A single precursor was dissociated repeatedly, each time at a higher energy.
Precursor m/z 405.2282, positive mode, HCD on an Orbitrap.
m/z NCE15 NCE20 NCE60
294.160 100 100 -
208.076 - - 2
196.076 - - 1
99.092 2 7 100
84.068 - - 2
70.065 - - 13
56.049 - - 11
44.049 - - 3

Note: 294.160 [C18H20N3O+] is the top peak at low CE, replaced by 99.092 [C5H11N2+] once the energy is high.
1. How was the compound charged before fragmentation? [M+H]+
2. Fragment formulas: 294.160 C18H20N3O+; 99.092 C5H11N2+; 70.065 C4H8N+; 56.049 C3H6N+
3. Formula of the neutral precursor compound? C24H28N4O2
4. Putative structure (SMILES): c1ccccc1-c1ccc2oc(CN3CCN(C(=O)NC4CCCC4)CC3)nc2c1
